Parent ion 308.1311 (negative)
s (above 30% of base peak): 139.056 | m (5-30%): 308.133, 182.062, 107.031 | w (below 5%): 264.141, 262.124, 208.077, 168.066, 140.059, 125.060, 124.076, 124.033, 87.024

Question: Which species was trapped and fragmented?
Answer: [M-H]-
Question: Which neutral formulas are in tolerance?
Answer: C16H20FNO4 (+2.4 ppm), C12H19N7OS (+3.9 ppm), C14H25F2NS2 (-4.1 ppm), C11H21ClFN5O2 (+5.2 ppm), C17H21F2NS (+6.8 ppm); 29 CHNOPSFCl formulas within 10 ppm
Question: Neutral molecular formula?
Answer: C16H20FNO4
Question: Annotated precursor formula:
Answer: C16H19FNO4-
Question: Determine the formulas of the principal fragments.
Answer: 264.141 C15H19FNO2-; 182.062 C9H9FNO2-; 139.056 C8H8FO-; 107.031 C7H4F-
Question: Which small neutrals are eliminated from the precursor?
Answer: CO2 (carbon dioxide) to 264.141
Question: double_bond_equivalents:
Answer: 7
Question: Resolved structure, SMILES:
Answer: COCc1cc(C(=O)NC2CCC(C(=O)O)CC2)ccc1F
Question: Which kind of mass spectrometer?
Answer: Bruker timsTOF Pro 2
Question: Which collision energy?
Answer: 40 eV
Question: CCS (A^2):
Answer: 173.1
